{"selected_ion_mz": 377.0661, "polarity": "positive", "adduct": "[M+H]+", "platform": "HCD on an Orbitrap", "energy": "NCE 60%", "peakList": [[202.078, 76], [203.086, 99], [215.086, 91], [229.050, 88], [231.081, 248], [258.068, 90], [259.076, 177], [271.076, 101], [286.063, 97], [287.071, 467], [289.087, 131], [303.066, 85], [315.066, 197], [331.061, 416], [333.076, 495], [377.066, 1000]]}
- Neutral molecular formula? C21H12O7
- Canonical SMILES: O=C(O)c1ccc2c(c1)C(=O)OC21c2ccc(O)cc2Oc2cc(O)ccc21
- Compound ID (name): 5-Carboxyfluorescein
